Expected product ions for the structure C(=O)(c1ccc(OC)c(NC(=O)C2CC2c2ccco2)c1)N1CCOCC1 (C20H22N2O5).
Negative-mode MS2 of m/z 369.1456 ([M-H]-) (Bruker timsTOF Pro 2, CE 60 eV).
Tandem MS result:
strong (>30%): 247.0721
medium (5-30%): 117.0209 120.0439 133.0145 133.0196 162.0432 175.0491 220.0842
weak (<5%): 104.0523 131.0358 132.0474 163.0542 189.0662 194.0601 231.0787
CCS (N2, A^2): 195.3
